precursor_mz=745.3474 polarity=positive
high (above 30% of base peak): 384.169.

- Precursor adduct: [2M+Na]+
- Best-fit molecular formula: C22H23N3O2
- Assign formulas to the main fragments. 384.169 C22H23N3NaO2+
- MS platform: Bruker timsTOF Pro 2
- Collision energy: 20 eV
- Collision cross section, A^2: 274.9
